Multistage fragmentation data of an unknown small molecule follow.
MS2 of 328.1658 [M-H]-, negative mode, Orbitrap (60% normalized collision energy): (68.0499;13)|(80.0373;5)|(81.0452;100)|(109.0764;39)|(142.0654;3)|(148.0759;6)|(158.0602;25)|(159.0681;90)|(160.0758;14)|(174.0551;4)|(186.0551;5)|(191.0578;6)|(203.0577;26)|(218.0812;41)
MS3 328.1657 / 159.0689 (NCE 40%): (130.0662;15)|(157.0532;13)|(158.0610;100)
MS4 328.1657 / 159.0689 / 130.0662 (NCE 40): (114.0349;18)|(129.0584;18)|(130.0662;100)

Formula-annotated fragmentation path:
C18H22N3O3-, minus C8H13N2O2 gives C10H9NO-, minus CHO gives C9H8N-
formula: C18H23N3O3
name: methyl 4-(1-ethyl-3-methyl-1H-pyrazol-4-yl)-2-methyl-5-oxo-1,4,5,6,7,8-hexahydro-3-quinolinecarboxylate
smiles: C12=C(C(=O)CCC1)C(c1cn(CC)nc1C)C(C(=O)OC)=C(C)N2
